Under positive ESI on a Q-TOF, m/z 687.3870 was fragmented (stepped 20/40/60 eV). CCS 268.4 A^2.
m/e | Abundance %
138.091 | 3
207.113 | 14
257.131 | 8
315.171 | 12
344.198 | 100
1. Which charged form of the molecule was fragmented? [2M+H]+
2. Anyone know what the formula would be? C19H25N3O3
3. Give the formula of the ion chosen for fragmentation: C38H51N6O6+
4. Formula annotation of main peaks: 344.198 C19H26N3O3+, 315.171 C18H23N2O3+, 207.113 C11H15N2O2+
5. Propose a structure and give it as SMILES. O=C(Nc1ccc(C(=O)N2CCOCC2)cc1)C1CC12CCNCC2
